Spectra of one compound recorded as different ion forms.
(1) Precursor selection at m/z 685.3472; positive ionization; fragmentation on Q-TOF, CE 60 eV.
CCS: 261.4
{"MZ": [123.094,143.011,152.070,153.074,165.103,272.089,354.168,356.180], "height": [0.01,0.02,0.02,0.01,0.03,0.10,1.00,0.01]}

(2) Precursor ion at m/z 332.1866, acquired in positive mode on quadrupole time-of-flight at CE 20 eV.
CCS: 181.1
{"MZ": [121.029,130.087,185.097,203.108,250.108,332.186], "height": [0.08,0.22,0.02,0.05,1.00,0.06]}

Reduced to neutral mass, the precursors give 331.1790 from 685.3472 as [2M+Na]+; 331.1793 from 332.1866 as [M+H]+.
What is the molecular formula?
C19H25NO4
Peak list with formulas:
from the [2M+Na]+ precursor, 354.168 C19H25NNaO4+; 272.089 C13H15NNaO4+
Which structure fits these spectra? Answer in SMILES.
C1CC(C(=O)O)CCN1C(=O)c1ccccc1OC1CCCCC1
